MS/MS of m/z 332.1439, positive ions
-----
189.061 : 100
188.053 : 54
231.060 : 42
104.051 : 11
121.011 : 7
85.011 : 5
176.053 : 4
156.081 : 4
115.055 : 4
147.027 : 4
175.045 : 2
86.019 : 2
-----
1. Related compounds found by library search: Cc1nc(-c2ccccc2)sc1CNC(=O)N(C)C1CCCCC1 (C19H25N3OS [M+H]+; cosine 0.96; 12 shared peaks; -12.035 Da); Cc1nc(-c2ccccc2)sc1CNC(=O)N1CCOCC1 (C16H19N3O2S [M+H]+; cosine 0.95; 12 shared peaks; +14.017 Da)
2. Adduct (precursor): [M+H]+
3. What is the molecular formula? C17H21N3O2S
4. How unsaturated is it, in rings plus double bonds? 9
5. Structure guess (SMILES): Cc1nc(-c2ccccc2)sc1CNC(=O)N1CCOC(C)C1
6. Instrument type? Bruker timsTOF Pro 2
7. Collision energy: 60 eV
8. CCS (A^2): 184.0
